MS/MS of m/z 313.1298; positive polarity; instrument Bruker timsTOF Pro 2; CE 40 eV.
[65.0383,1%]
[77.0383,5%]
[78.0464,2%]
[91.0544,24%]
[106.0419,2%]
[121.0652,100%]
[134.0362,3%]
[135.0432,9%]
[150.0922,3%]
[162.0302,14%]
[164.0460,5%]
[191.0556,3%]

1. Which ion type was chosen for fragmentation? [M+H]+
2. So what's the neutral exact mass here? 312.1222
3. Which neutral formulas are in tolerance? C16H16N4O3 (+0.9 ppm), C11H17ClN8O (+3.6 ppm), C10H17N8O2P (+4.2 ppm), C16H16F4N2 (-7.8 ppm), C11H22FN2O5P (-8.1 ppm); 41 CHNOPSFCl formulas within 10 ppm
4. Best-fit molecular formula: C16H16N4O3
5. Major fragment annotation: 162.0302 C7H4N3O2+; 121.0652 C8H9O+; 91.0544 C7H7+
6. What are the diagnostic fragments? 91.0544 = benzyl/tropylium, 77.0383 = phenyl
7. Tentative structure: COc1cccc(CN(C)C(=O)c2cnc3[nH]c(=O)[nH]c3c2)c1
